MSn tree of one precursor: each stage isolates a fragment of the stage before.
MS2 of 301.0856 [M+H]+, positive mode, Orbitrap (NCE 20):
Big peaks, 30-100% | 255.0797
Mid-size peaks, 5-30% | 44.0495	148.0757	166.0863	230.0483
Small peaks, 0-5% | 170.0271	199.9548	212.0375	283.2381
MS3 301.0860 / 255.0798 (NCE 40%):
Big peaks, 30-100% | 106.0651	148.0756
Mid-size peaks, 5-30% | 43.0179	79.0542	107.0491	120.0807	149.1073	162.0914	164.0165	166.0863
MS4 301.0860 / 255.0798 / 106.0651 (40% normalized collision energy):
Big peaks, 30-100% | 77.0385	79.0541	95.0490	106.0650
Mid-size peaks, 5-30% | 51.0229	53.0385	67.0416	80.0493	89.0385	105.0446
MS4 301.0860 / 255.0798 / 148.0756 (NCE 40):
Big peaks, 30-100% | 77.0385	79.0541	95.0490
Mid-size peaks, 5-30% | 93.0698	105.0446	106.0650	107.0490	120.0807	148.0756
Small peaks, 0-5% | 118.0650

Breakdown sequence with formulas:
C12H17N2O5S+, minus CH2O2 gives C11H15N2O3S+, minus C4H7NO3S gives C7H8N+
C12H17N2O5S+, minus CH2O2 gives C11H15N2O3S+, minus C2H5NO2S gives C9H10NO+
FORMULA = C12H16N2O5S
SMILES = c1cc(C)c(S(=O)(=O)N(C)CC(=O)O)cc1NC(C)=O
